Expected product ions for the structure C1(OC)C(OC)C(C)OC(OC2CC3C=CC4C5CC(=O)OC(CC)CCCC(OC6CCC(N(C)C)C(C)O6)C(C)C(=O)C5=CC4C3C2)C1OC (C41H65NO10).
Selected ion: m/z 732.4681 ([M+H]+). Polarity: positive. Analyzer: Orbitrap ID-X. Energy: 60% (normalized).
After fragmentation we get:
BIG PEAKS (above 30% of base peak) at m/z 142.122 [C8H16NO+]	98.096 [C6H12N+]	97.064 [C6H9O+].
MID-SIZE PEAKS (5-30%) at m/z 125.059 [C7H9O2+]	101.059 [C5H9O2+]	99.080 [C6H11O+]	99.044 [C5H7O2+]	79.054 [C6H7+]	75.044 [C3H7O2+]	72.044	71.049 [C4H7O+]	69.069 [C5H9+]	67.054 [C5H7+]	59.049 [C3H7O+]	57.033 [C3H5O+]	56.049 [C3H6N+]	55.054 [C4H7+].
SMALL PEAKS (below 5%) at m/z 155.085 [C12H11+]	72.080 [C4H10N+]	70.065 [C4H8N+].
